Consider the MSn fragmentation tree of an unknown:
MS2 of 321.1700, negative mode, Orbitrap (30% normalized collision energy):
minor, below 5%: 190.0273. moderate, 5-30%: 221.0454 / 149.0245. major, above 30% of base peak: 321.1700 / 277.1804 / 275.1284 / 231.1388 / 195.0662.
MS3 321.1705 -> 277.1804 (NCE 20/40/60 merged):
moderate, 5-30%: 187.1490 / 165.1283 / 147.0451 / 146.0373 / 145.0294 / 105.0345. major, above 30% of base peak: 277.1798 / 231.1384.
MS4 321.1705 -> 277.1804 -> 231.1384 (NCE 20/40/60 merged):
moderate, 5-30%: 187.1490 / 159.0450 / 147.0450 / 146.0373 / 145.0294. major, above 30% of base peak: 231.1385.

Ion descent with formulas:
C18H25O5- -(CO2)-> C17H25O3- -(C2H6O)-> C15H19O2-
Precursor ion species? [M-H]-
Top-ranked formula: C18H26O5
Predicted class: Organic oxygen compounds > Organooxygen compounds > Carbonyl compounds
Compound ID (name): Cytosporone b
Give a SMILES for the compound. CCCCCCCC(=O)c1c(O)cc(O)cc1CC(=O)OCC
